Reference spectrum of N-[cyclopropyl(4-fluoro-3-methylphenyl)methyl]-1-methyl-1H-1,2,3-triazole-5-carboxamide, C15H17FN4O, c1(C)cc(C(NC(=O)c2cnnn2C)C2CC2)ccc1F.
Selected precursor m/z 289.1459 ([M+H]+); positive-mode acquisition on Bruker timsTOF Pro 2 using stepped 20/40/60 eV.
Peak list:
77.040 3
84.057 18 C3H6N3+
103.055 5
109.046 7 C7H6F+
115.055 5
123.061 37 C8H8F+
127.062 27 C4H7N4O+
133.046 9 C9H6F+
135.061 8 C9H8F+
143.086 3
146.053 4 C10H7F+
147.061 9 C10H8F+
148.069 14 C10H9F+
161.077 3 C11H10F+
163.093 51 C11H12F+
289.147 100 C15H18FN4O+
